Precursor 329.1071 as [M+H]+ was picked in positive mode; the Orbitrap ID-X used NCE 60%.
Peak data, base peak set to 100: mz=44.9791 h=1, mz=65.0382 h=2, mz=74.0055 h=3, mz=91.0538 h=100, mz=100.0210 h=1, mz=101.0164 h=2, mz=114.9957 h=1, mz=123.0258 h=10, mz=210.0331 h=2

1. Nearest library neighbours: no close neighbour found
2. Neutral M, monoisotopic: 328.0994
3. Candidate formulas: C16H16N4O2S (+1.3 ppm), C13H17FN4O3S (-2.2 ppm), C15H18ClFN2O3 (+2.5 ppm); 31 CHNOPSFCl formulas within 5 ppm
4. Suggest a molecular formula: C16H16N4O2S
5. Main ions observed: 91.0538 C7H7+
6. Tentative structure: O=C1C2CN(c3nc(C)ns3)CC2C(=O)N1Cc1ccccc1
